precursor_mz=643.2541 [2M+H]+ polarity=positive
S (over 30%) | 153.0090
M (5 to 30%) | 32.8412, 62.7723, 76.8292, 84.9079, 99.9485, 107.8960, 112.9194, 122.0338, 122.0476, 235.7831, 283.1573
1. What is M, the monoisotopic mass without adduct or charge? 321.1244
2. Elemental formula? C16H20ClN3O2
3. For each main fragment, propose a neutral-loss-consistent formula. 122.0338 C5H4N3O+
4. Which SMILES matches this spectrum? Cc1nnc(CN(C(=O)c2cccc(Cl)c2C)C(C)(C)C)o1
5. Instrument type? Bruker timsTOF Pro 2
6. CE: 60 eV
7. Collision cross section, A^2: 239.6
